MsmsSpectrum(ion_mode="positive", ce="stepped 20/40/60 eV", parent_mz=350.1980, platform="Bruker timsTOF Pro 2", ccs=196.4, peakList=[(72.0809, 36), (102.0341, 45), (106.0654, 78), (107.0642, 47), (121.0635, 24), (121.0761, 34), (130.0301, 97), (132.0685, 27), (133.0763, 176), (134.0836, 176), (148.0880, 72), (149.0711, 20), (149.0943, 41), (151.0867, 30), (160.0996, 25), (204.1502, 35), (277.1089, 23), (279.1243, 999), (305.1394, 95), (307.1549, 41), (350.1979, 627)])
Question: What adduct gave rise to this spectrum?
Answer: [M+H]+
Question: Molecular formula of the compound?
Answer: C20H23N5O
Question: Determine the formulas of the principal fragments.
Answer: 305.1394 C18H17N4O+, 279.1243 C16H15N4O+, 148.0880 C8H10N3+, 134.0836 C8H10N2+, 133.0763 C8H9N2+, 130.0301 C8H4NO+, 106.0654 C7H8N+, 102.0341 C7H4N+
Question: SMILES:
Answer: CCN1CCN(c2ccc(CNC(=O)c3ccc(C#N)cc3)cn2)CC1
